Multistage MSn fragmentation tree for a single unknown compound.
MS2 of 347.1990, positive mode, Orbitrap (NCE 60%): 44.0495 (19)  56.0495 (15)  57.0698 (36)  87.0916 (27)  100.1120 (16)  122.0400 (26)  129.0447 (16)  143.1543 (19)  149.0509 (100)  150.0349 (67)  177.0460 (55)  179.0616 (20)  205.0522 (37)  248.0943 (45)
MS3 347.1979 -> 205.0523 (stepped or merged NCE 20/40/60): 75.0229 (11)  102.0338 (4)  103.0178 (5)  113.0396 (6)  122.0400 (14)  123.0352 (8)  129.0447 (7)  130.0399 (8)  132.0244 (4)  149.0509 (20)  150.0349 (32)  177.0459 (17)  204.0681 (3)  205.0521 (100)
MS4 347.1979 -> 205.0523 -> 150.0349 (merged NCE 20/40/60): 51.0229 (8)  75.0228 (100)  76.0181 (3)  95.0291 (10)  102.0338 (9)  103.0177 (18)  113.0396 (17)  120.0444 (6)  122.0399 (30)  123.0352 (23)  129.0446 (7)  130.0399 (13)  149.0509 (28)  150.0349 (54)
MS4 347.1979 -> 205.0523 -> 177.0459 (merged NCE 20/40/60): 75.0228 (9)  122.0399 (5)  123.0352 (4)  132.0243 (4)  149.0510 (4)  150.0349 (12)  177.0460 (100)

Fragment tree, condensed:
C17H24FN6O+ -(C8H18N2)-> C9H6FN4O+ -(CHN3)-> C8H5FNO+
C17H24FN6O+ -(C8H18N2)-> C9H6FN4O+ -(N2)-> C9H6FN2O+
The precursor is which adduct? [M+H]+. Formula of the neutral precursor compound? C17H23FN6O. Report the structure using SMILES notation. CC(C)CN1CCN(C(=O)c2n[nH]nc2Nc2ccccc2F)CC1.
